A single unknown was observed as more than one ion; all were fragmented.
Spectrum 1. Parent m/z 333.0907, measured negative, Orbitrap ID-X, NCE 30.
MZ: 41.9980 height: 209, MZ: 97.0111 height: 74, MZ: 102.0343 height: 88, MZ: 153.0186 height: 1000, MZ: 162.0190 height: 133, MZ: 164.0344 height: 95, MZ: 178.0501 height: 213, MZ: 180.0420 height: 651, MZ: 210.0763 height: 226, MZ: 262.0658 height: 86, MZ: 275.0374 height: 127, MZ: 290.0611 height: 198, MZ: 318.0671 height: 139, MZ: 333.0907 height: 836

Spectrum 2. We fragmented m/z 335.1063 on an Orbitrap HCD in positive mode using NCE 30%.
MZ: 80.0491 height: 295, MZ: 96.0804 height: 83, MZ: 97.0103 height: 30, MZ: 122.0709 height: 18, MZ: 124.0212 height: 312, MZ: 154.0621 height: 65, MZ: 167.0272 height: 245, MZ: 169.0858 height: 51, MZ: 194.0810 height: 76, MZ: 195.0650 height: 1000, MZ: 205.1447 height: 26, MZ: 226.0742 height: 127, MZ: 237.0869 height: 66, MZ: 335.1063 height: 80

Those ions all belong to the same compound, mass 334.0980 from 333.0907 as [M-H]-; 334.0990 from 335.1063 as [M+H]+.
Determine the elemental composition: C16H18N2O4S. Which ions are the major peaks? from the [M-H]- precursor, 318.0671 C15H14N2O4S-, 210.0763 C10H12NO4-, 180.0420 C9H8O4-, 178.0501 C9H8NO3-, 41.9980 CNO-. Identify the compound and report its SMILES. COc1cc(C(=O)NN=Cc2ccsc2C)cc(OC)c1OC.
